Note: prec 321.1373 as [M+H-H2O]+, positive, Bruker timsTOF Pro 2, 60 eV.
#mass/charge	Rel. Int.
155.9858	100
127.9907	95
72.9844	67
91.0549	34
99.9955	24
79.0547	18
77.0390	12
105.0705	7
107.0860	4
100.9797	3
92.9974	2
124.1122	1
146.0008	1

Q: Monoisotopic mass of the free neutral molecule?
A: 338.1397
Q: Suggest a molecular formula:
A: C17H23ClN2O3
Q: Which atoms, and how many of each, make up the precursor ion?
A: C17H22ClN2O2+
Q: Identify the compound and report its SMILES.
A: CC(C)Oc1ncc(C(=O)NCC2(C3(O)CCC3)CC2)cc1Cl
